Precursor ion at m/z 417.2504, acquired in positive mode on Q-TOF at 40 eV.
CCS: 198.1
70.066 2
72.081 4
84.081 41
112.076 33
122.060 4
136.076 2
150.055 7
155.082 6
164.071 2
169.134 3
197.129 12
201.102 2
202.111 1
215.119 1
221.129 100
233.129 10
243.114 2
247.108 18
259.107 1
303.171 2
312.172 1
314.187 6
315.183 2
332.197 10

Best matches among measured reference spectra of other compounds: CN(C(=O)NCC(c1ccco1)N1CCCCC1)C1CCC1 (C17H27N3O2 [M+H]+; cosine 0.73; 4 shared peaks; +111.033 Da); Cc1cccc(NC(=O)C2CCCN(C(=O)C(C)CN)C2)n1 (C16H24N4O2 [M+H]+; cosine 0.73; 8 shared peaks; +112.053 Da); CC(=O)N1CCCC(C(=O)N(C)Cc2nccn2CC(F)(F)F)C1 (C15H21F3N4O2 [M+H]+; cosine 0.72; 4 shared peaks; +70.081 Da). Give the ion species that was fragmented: [M+H]+. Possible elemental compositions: C13H34FN8O4P (+1.6 ppm), C18H39F2N2O2PS (-1.6 ppm), C22H32N4O4 (+1.8 ppm); 71 CHNOPSFCl formulas within 10 ppm. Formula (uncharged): C22H32N4O4. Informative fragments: 84.081 = tetrahydropyridinium (piperidine type). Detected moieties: amide, urea, benzene ring, piperidine, pyrrolidine. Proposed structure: CC(C)NC(=O)N1CCCC(C(=O)Nc2cccc(OCC(=O)N3CCCC3)c2)C1.
